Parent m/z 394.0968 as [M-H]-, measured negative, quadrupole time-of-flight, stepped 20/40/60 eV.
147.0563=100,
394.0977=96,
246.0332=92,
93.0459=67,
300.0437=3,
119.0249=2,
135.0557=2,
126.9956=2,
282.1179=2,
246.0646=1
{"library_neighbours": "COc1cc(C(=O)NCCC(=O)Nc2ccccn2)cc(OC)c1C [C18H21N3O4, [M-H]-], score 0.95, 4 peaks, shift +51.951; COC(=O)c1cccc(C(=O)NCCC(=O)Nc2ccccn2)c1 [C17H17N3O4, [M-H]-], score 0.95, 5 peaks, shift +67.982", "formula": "C21H18ClN3O3", "smiles": "O(c1ccc(C(=O)NCCC(=O)Nc2ccccn2)cc1)c1cccc(Cl)c1"}
